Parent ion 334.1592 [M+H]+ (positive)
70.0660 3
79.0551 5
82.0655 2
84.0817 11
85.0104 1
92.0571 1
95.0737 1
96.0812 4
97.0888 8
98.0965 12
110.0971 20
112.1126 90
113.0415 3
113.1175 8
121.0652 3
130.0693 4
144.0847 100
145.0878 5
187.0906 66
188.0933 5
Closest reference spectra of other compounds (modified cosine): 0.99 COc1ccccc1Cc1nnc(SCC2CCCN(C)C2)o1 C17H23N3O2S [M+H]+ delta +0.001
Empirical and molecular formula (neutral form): C17H23N3O2S
Best-matching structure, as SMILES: COc1ccc(Cc2nnc(SCC3CCCN(C)C3)o2)cc1
Instrument: Bruker timsTOF Pro 2
CE: 40 eV
Collision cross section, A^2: 173.7
